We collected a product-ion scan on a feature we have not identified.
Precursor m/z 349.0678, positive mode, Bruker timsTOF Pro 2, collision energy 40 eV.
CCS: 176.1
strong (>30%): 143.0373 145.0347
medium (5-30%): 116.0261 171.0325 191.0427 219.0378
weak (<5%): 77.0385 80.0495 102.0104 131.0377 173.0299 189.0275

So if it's [M+H]+, the molecule itself is 349.0678 - 1.0073 = 348.0605 Da.
124 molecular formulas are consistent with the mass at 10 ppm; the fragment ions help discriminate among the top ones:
C8H9F5N6O4 -0.1 ppm, 100%
C16H8N6O4 -0.5 ppm, 100%
C13H12ClF3N4O2 +1.3 ppm, 100%
Fragment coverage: C13H12ClF3N4O2 equals C16H8N6O4. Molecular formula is C13H12ClF3N4O2 (+1.3 ppm, RDBE 8).
Formulas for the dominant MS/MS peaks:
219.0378 C8H6F3N2O2+, loss of C5H7ClN2
191.0427 C7H6F3N2O+, loss of C6H7ClN2O
171.0325 C7H8ClN2O+, loss of C6H5F3N2O
143.0373 C6H8ClN2+, loss of C7H5F3N2O2
80.0495 C5H6N+, loss of C8H7ClF3N3O2
Annotation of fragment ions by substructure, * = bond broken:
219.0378 *CC(=O)Nc1cc(C(F)(F)F)c[nH]c1=O
171.0325 *C(=O)Cn1nc(C)c(Cl)c1C
143.0373 *Cn1nc(C)c(Cl)c1C
Formula C13H12ClF3N4O2 - structure Cc1nn(CC(=O)Nc2cc(C(F)(F)F)c[nH]c2=O)c(C)c1Cl.
